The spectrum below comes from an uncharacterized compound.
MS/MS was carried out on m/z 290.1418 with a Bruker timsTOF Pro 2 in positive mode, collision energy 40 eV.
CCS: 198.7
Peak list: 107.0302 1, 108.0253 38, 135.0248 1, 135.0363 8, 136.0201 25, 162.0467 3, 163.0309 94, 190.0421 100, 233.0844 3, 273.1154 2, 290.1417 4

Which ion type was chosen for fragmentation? [M+H]+
Write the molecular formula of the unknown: C14H16FN5O
Structural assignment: CC1CNCCN1C(=O)c1ccc(-n2cncn2)c(F)c1
